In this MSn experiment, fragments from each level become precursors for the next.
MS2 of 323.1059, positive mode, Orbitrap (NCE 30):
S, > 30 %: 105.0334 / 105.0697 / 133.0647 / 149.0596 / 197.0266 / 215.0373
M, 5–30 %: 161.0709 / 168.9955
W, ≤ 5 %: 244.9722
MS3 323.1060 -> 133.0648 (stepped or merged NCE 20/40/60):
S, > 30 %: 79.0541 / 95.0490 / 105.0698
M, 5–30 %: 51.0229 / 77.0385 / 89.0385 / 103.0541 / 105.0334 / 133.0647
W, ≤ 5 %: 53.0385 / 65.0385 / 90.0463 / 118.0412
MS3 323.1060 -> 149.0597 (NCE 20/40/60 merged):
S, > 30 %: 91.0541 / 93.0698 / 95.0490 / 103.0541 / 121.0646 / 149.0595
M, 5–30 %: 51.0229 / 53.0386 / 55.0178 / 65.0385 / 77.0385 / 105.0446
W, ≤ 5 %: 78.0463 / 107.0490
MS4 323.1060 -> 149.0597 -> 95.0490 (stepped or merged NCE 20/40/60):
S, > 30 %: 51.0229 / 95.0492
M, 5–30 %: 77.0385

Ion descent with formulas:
C15H19N2O4S+ -(C6H10N2O3S)-> C9H9O+
Adduct	[M+H]+
Formula	C15H18N2O4S
Smiles	CC(C)c1cc(NS(=O)(=O)c2cccc3c2OCCC3)no1
